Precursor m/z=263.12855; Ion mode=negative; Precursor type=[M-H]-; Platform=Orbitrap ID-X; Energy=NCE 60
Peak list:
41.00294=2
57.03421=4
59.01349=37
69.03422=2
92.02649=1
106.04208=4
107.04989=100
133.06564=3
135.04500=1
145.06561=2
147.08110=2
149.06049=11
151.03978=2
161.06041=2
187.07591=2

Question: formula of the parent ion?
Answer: C15H19O4-
Question: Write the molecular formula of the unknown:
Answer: C15H20O4
Question: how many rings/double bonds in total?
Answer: 6
Question: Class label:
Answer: Sesquiterpenoids
Question: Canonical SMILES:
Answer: c1c(C)ccc(C(C)(O)C(=O)C=CC(C)(C)O)c1O
Question: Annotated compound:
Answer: Ligustiphenol
